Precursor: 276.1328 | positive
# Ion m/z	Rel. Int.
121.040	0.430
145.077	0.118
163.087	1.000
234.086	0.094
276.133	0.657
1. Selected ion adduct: [M+H]+
2. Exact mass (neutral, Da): 275.1245
3. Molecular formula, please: C12H16F3N3O
4. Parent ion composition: C12H17F3N3O+
5. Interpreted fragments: 234.086 C9H11F3N3O+, 163.087 C9H11N2O+, 121.040 C6H5N2O+
6. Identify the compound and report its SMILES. CC(C)Nc1ncccc1C(=O)N(C)CC(F)(F)F
7. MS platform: Bruker timsTOF Pro 2
8. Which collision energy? 20 eV
9. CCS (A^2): 156.9
